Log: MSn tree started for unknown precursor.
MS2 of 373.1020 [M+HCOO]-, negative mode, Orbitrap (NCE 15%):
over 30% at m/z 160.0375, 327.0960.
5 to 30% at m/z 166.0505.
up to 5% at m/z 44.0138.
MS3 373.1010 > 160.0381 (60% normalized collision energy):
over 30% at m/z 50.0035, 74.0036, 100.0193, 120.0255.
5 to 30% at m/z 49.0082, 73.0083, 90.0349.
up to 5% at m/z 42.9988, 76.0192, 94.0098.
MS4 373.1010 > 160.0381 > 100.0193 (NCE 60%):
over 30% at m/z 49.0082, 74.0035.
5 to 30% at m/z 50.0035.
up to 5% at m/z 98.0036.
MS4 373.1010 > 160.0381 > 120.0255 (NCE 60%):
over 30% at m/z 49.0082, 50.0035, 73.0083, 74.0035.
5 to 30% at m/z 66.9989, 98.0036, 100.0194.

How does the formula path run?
C16H16F3N2O5- -(C9H11NO5)-> C7H5F3N- -(F3H3)-> C7H2N-
C16H16F3N2O5- -(C9H11NO5)-> C7H5F3N- -(F2H2)-> C7H3FN-
1. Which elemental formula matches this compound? C15H15F3N2O3
2. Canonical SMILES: O=C(NCCC(O)c1ccco1)Nc1ccc(C(F)(F)F)cc1
